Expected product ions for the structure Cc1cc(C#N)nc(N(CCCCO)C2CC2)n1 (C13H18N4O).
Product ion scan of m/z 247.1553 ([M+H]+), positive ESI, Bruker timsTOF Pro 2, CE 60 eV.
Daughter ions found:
tall (30-100%): 91.0297, 159.0674, 93.0453, 105.0459, 118.0405, 147.0679, 108.0564
medium (5-30%): 120.0561, 135.0671, 78.0343, 132.0565, 103.0295
short (0-5%): 94.0397, 133.0649, 67.0303, 79.0297
